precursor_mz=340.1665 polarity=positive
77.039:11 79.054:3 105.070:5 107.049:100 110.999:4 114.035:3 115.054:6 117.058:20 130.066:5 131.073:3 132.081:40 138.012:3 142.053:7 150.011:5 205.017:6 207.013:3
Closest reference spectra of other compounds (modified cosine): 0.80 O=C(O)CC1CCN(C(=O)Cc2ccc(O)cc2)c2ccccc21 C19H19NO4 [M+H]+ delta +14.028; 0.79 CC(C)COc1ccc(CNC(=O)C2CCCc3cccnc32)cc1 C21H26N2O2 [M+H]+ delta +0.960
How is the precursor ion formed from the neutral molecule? [M+H]+
Possible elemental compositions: C12H21N9OS (+0.7 ppm), C19H21N3O3 (+2.7 ppm), C10H26N7O2PS (-4.1 ppm), C14H27F2N3S2 (-6.6 ppm), C13H26ClN3O5 (+9.2 ppm); 45 CHNOPSFCl formulas within 10 ppm
Molecular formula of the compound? C19H21N3O3
Key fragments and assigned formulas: 142.053 C9H6N2+, 132.081 C9H10N+, 130.066 C9H8N+, 117.058 C8H7N+, 115.054 C9H7+, 107.049 C7H7O+, 105.070 C8H9+, 77.039 C6H5+
In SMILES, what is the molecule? NC(=O)COc1ccc(CNC(=O)CN2CCc3ccccc32)cc1
Which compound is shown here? 2-(4-{[2-(2,3-dihydro-1H-indol-1-yl)acetamido]methyl}phenoxy)acetamide
Instrument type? Bruker timsTOF Pro 2
Collision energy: 60 eV
Collision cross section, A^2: 180.9
